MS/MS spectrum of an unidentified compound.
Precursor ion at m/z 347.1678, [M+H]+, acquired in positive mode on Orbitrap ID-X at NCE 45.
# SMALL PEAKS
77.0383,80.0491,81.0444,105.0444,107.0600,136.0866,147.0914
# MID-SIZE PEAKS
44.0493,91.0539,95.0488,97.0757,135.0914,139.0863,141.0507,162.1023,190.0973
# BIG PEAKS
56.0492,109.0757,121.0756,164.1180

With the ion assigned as [M+H]+, the free molecule has mass 347.1678 - 1.0073 = 346.1605.
Formula: C18H20F2N4O, 0.0 ppm, RDBE 10 (one of 29 candidates at 5 ppm).
Annotated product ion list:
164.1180 C9H14N3+, loss of C9H7F2NO
141.0507 C8H7F2+, loss of C10H14N4O
135.0914 C8H11N2+, loss of C10H10F2N2O
121.0756 C7H9N2+, loss of C11H12F2N2O
109.0757 C6H9N2+, loss of C12H12F2N2O
91.0539 C7H7+, loss of C11H14F2N4O; benzyl/tropylium
56.0492 C3H6N+, loss of C15H15F2N3O
Rough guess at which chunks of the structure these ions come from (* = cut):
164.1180 *N1CCn2nc(C3CC3)cc2C1
141.0507 *C(c1ccccc1)C(F)F
109.0757 *c1cc(C2CC2)nn1*
91.0539 *C(*)c1ccccc1
Note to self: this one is O=C(NC(c1ccccc1)C(F)F)N1CCn2nc(C3CC3)cc2C1, C18H20F2N4O.
